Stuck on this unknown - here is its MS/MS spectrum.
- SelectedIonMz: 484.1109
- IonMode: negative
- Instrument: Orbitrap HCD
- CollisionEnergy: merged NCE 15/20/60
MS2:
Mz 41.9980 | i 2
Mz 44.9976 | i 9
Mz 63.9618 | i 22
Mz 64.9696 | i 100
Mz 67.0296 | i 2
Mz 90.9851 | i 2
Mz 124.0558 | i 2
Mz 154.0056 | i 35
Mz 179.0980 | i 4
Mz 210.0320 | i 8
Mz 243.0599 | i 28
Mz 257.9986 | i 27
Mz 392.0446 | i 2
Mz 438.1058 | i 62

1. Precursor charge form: [M+HCOO]-
2. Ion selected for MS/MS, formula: C21H24ClFN3O5S-
3. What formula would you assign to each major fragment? 438.1058 C20H22ClFN3O3S-, 64.9696 HO2S-, 63.9618 O2S-
4. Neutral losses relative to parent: CH2O2 (formic acid from the adduct) to 438.1058
5. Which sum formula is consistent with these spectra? C20H23ClFN3O3S
6. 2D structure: O=C(NCCCS(=O)(=O)N1CCN(c2ccc(F)cc2)CC1)c1ccc(Cl)cc1
